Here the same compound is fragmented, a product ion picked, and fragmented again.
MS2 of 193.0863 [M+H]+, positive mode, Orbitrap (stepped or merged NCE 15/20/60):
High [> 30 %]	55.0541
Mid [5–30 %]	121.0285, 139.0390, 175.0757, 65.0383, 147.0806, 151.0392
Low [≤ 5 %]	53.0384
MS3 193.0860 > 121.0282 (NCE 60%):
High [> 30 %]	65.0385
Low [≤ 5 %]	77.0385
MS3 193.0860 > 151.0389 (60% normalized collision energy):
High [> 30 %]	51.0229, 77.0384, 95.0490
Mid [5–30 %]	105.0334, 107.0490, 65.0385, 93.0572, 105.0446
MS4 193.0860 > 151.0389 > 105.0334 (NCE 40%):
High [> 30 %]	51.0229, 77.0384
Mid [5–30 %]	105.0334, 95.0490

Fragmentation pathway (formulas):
C11H13O3+ -(C4H8O)-> C7H5O2+
C11H13O3+ -(C3H6)-> C8H7O3+ -(CH2O2)-> C7H5O+
1. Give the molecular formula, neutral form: C11H12O3
2. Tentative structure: C1CC(Oc2ccccc2C(=O)O)C1
3. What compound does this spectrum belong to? 2-cyclobutoxybenzoic acid
